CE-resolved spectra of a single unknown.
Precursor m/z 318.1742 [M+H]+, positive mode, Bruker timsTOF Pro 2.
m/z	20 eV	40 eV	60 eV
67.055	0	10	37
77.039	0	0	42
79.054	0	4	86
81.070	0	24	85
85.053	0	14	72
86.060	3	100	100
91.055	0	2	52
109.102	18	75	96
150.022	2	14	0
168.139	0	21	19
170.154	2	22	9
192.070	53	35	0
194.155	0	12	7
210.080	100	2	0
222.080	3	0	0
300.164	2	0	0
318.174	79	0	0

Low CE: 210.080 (C7H16NO4S+) most intense. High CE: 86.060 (C4H8NO+) most intense.
Fragments	210.080 C7H16NO4S+, 194.155 C12H20NO+, 192.070 C7H14NO3S+, 170.154 C10H20NO+, 168.139 C10H18NO+, 150.022 C4H8NO3S+, 109.102 C8H13+, 91.055 C7H7+
Formula	C15H27NO4S
Smiles	CC(C)S(=O)(=O)CC(=O)N1CCOC2(CCCCCC2)C1
